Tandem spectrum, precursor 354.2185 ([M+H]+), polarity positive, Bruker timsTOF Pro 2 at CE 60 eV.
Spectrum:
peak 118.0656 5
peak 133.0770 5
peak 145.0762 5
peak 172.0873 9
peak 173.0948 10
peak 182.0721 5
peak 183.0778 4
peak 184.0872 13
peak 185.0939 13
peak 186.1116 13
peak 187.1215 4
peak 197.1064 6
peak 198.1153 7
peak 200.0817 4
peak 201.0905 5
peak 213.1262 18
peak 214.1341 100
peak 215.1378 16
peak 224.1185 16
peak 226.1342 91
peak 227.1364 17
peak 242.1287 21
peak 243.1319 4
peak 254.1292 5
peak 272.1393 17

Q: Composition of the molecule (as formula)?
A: C21H27N3O2
Q: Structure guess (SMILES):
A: O=C(COC1CCCCC1)Nc1cccc(-c2cn3c(n2)CCCC3)c1
